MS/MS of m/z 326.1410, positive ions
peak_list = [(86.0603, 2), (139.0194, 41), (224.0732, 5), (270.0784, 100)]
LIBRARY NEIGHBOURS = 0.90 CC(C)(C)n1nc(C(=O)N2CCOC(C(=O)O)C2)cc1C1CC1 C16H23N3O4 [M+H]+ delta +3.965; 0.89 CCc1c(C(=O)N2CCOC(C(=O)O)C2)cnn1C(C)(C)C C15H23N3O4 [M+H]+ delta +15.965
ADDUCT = [M+H]+
NEUTRAL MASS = 325.1326
CANDIDATE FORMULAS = C16H20FNO5 (+3.6 ppm), C13H25Cl2N3O2 (+4.1 ppm), C12H25ClN3O3P (+4.7 ppm), C19H19NO4 (+7.1 ppm); 39 CHNOPSFCl formulas within 10 ppm
FORMULA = C16H20FNO5
PRECURSOR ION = C16H21FNO5+
NAME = tert-butyl 3-(3-fluoro-4-hydroxybenzamido)oxolane-3-carboxylate
SMILES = CC(C)(C)OC(=O)C1(NC(=O)c2ccc(O)c(F)c2)CCOC1
INSTRUMENT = Bruker timsTOF Pro 2
COLLISION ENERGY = 20 eV
